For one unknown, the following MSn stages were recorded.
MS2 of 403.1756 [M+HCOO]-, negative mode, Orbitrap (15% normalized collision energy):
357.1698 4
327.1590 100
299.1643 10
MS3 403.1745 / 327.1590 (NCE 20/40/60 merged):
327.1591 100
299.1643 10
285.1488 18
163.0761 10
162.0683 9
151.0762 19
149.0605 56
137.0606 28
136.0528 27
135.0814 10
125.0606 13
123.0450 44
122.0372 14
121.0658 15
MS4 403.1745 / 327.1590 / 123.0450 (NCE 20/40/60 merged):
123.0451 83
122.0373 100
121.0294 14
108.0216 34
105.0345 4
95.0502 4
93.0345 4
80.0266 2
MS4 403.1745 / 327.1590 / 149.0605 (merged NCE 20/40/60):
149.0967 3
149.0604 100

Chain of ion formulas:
C22H27O7-, minus C2H4O3 gives C20H23O4-, minus C13H16O2 gives C7H7O2-
C22H27O7-, minus C2H4O3 gives C20H23O4-, minus C11H14O2 gives C9H9O2-
{"formula": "C21H26O5", "smiles": "C1(O)(C(=O)CO)CCC2C3CCC4=CC(=O)C=CC4(C)C3C(=O)CC21C", "name": "prednisone"}
